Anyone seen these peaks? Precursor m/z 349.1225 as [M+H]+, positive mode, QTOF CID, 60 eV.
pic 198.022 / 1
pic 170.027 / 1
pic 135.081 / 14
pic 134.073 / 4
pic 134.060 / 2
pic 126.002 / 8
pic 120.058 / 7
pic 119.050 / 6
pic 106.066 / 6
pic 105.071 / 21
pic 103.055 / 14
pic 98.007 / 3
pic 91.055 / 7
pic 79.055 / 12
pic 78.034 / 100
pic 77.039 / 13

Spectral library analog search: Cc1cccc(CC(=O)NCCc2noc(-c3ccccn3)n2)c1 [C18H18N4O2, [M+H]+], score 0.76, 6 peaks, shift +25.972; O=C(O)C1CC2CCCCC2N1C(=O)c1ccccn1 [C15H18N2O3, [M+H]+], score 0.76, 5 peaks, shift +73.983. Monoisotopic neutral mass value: 348.1144. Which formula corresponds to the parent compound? C17H20N2O4S. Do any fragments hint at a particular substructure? 91.055 = benzyl/tropylium; 77.039 = phenyl. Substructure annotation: amide, sulfone, methoxy, benzene ring, pyridine. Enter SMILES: COc1ccc(CCNC(=O)C(C)S(=O)(=O)c2ccccn2)cc1. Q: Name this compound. N-[2-(4-methoxyphenyl)ethyl]-2-(pyridine-2-sulfonyl)propanamide.
